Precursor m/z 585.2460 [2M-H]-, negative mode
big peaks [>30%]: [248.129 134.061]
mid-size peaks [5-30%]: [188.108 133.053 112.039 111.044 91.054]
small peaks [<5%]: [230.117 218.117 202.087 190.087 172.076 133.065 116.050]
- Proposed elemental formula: C15H19NO5
- Key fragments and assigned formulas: 248.129 C14H18NO3-; 188.108 C12H14NO-; 134.061 C8H8NO-; 111.044 C6H7O2-; 91.054 C7H7-
- List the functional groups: carboxylic acid, amide, alcohol, benzene ring
- Exam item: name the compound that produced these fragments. 2-(4-{[3-(2-hydroxyethyl)oxolan-3-yl]carbamoyl}phenyl)acetic acid
- Structure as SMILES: O=C(O)Cc1ccc(C(=O)NC2(CCO)CCOC2)cc1
- Instrument: Bruker timsTOF Pro 2
- Collision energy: 60 eV
- CCS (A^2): 240.2
